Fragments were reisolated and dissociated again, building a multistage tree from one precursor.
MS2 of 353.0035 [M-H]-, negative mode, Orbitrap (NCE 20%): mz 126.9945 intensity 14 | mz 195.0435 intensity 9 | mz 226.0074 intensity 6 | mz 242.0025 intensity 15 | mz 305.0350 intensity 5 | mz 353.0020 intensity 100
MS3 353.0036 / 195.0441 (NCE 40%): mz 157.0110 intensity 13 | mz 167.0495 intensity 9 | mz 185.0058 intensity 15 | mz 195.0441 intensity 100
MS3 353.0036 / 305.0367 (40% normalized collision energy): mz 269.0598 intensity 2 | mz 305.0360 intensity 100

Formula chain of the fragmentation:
C19H10ClO3S-, minus C6H3ClOS gives C13H7O2-
C19H10ClO3S-, minus OS gives C19H10ClO2-
Formula: C19H11ClO3S
Smiles: O=C1C([S+]([O-])c2ccc(Cl)cc2)=C(O)c2cccc3cccc1c23
